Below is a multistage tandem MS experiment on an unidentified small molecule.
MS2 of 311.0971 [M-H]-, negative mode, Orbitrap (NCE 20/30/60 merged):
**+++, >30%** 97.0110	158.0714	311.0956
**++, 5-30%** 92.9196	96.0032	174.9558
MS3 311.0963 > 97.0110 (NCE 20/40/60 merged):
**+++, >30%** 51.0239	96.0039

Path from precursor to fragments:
C16H15N4OS- -(C11H10N4O)-> C5H5S-
FORMULA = C16H16N4OS
SMILES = Cn1nc(-c2ccncc2)cc1CNC(=O)Cc1cccs1
